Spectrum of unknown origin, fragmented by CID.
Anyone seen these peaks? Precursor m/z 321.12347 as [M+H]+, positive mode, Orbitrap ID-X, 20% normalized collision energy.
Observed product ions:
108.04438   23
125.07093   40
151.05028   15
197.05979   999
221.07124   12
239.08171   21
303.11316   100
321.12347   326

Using [M+H]+, the arithmetic 321.12347 - 1.0073 gives 320.1162 Da for M.
Mass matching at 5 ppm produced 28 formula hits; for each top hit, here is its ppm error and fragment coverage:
C10H18FN6O3P 0.0 ppm, 100%
C19H16N2O3 +0.3 ppm, 100%
C11H18ClFN6O2 -0.6 ppm, 100%
C9H14F2N8O3 +1.6 ppm, 99%
Rather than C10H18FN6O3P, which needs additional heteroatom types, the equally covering C19H16N2O3 is selected (+0.3 ppm, RDBE 13).
Fragment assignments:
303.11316 C19H15N2O2+, loss of water (H2O)
197.05979 C13H9O2+, loss of C6H8N2O
125.07093 C6H9N2O+, loss of C13H8O2
Annotated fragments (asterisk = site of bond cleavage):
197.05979 *C(=O)c1ccccc1Oc1ccccc1
125.07093 *NN=Cc1ccc(C)o1
Correct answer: Cc1ccc(C=NNC(=O)c2ccccc2Oc2ccccc2)o1 with formula C19H16N2O3
Which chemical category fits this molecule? Benzenoids > Benzene and substituted derivatives > Diphenylethers
